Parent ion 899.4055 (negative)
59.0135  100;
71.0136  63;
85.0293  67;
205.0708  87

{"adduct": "[M+Cl]-", "formula": "C41H68O19", "fragments": "205.0708 C8H13O6-, 85.0293 C4H5O2-, 71.0136 C3H3O2-, 59.0135 C2H3O2-", "class": "Terpene glycosides", "groups": "ester; alcohol", "smiles": "C=CC(C)(O)CCC=C(C)CCC=C(C)COC1OC(C)C(OC2OC(C)C(OC3OC(C)C(OC4OC(C)C(OC(C)=O)C(O)C4O)C(O)C3O)C(O)C2O)C(O)C1O", "instrument": "Orbitrap ID-X", "collision_energy": "NCE 20/30/60 merged"}
